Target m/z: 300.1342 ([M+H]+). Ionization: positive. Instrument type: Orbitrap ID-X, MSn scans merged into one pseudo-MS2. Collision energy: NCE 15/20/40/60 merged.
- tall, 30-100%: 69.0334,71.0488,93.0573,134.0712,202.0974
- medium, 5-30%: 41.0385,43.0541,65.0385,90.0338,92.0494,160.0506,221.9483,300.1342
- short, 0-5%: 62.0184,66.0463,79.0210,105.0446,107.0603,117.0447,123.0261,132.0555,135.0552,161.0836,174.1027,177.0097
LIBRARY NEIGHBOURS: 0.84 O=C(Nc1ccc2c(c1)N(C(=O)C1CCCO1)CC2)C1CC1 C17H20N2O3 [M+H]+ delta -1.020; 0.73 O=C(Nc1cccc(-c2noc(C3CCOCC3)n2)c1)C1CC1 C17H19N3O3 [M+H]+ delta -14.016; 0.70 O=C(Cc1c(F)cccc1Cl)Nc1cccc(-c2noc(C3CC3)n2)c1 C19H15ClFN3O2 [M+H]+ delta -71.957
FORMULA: C16H17N3O3
FRAGMENTS: 202.0974 C11H12N3O+, 134.0712 C7H8N3+, 71.0488 C4H7O+
SMILES: O=C(Nc1cccc(-c2noc(C3CCCO3)n2)c1)C1CC1
